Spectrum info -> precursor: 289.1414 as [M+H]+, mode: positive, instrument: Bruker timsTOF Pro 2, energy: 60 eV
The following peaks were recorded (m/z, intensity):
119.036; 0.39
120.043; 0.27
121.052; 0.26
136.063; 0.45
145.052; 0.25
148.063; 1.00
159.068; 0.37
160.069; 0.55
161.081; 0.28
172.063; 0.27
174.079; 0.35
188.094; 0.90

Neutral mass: 288.1335. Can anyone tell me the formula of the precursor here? C13H17N6O2+. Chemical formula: C13H16N6O2. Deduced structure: C1C(CO)NC(=O)CN1c1ncnc2c1ncn2C1CC1.
